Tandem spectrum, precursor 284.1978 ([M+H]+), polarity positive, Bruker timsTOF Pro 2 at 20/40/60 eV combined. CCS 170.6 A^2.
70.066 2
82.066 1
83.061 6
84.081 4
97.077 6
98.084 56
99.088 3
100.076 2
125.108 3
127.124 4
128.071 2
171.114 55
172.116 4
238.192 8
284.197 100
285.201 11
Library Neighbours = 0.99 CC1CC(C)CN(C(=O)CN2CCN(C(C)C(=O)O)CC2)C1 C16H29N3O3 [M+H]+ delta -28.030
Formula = C14H25N3O3
Fragments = 238.192 C13H24N3O+, 171.114 C8H15N2O2+, 98.084 C5H10N2+, 97.077 C5H9N2+, 83.061 C4H7N2+
Diagnostic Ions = 84.081 = tetrahydropyridinium (piperidine type)
Rdbe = 4
Groups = carboxylic acid; amide; tertiary amine; piperidine; piperazine
Smiles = CC(C(=O)O)N1CCN(CC(=O)N2CCCCC2)CC1
